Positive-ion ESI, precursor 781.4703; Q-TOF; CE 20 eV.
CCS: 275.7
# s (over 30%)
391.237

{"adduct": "[2M+H]+", "neutral_mass": "390.2307", "formula": "C25H30N2O2", "groups": "amide; lactam; benzene ring", "smiles": "O=C(NC(c1ccccc1)C1CCCCC1)c1cccc(CN2CCCC2=O)c1"}
